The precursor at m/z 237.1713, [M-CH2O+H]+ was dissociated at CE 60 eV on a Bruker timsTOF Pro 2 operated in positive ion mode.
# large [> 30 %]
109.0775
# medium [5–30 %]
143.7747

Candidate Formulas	C13H22N4O2 (+1.2 ppm), C10H23FN4O3 (-3.1 ppm), C8H23ClN8 (+4.4 ppm), C11H27N2O3P (-5.0 ppm), C12H26O6 (+6.2 ppm); 6 CHNOPSFCl formulas within 10 ppm
Formula	C13H22N4O2
Rdbe	5
Smiles	C1C(O)C(N(C)C)CN1C(=O)c1c(C)nn(C)c1C
